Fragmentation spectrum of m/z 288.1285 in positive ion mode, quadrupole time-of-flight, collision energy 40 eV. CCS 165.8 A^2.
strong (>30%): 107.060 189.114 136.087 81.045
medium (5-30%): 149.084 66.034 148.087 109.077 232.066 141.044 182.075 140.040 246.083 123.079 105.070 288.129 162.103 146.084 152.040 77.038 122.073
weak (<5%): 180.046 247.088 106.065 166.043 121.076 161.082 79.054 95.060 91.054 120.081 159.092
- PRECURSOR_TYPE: [M+H]+
- What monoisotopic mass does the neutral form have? 287.1205
- Best-fit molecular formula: C14H17N5S
- What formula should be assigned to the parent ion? C14H18N5S+
- Product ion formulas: 148.087 C8H10N3+, 136.087 C7H10N3+, 107.060 C6H7N2+
- Identify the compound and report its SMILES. Cc1cc(Sc2nnc(C3CC3)n2C2CC2)nc(C)n1
- Which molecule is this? 4-[(4,5-dicyclopropyl-4H-1,2,4-triazol-3-yl)sulfanyl]-2,6-dimethylpyrimidine
